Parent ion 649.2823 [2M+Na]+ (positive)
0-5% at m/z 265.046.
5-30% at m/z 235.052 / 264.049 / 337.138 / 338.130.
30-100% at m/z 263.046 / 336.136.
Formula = C14H23N3O3S
Rdbe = 5
Groups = amide, sulfonamide, benzene ring
Smiles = CCc1cccc(NC(=O)CNS(=O)(=O)N(CC)CC)c1
Name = 2-[(diethylsulfamoyl)amino]-N-(3-ethylphenyl)acetamide
Instrument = Bruker timsTOF Pro 2
Collision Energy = 40 eV
Ccs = 250.3
